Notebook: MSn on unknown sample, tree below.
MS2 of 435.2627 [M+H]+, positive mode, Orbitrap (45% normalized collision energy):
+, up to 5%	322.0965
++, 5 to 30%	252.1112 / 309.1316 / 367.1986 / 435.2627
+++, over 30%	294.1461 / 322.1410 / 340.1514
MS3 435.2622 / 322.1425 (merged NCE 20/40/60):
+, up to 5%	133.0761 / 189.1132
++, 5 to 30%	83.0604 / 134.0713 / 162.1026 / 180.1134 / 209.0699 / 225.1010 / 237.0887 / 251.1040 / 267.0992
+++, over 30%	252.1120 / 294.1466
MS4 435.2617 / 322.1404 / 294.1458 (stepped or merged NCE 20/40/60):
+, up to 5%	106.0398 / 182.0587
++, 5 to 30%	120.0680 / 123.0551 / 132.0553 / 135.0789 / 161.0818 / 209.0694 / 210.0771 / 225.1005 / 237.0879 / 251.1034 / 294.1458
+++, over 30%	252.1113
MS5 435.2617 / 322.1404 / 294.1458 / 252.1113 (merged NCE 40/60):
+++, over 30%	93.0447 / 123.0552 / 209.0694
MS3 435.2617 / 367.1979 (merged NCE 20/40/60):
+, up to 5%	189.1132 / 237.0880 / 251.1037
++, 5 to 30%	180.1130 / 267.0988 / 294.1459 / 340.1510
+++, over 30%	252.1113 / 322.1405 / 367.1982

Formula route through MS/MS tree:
C23H31N8O+, minus C7H15N gives C16H16N7O+, minus CO gives C15H16N7+, minus C2H4N gives C13H12N6+
C23H31N8O+, minus C5H8 gives C18H23N8O+
FORMULA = C23H30N8O
CLASS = Organoheterocyclic compounds > Diazinanes > Piperazines
SMILES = CN(C)C(=O)c1cc2cnc(Nc3ccc(N4CCNCC4)cn3)nc2n1C1CCCC1
NAME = Ribociclib
